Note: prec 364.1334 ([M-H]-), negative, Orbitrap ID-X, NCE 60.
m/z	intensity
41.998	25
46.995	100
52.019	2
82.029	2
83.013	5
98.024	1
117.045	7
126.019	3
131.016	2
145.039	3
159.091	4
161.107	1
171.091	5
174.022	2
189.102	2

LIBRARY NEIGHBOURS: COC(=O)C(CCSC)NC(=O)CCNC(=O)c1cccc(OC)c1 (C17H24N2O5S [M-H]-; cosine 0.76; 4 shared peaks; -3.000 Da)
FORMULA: C17H23N3O4S
FRAGMENTS: 46.995 CH3S-; 41.998 CNO-
DIAGNOSTIC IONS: 41.998 = cyanate
SMILES: CSCCC(NC(=O)N1c2ccccc2NC(=O)C1C(C)C)C(=O)O
